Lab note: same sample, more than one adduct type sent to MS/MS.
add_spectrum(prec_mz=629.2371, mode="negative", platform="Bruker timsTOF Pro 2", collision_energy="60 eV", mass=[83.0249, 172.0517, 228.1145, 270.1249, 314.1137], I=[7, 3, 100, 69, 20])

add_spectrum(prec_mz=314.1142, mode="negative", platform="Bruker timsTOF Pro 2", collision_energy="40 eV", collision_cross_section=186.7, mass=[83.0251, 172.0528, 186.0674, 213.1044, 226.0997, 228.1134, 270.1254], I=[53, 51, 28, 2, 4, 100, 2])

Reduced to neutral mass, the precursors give 315.1222 from 629.2371 as [2M-H]-, 315.1215 from 314.1142 as [M-H]-.
Formula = C16H17N3O4
Fragments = from the [M-H]- precursor, 228.1134 C13H14N3O-, 226.0997 C13H12N3O-, 186.0674 C10H8N3O-, 172.0528 C9H6N3O-, 83.0251 C3H3N2O-
Smiles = Cc1nc(-c2cccc(C(=O)N3CCCC(C(=O)O)C3)c2)no1
